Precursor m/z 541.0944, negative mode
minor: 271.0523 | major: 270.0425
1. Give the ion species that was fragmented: [2M-H]-
2. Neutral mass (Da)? 271.0514
3. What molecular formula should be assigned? C11H13NO5S
4. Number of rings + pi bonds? 6
5. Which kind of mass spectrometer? Bruker timsTOF Pro 2
6. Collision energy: 20 eV
7. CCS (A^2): 209.7
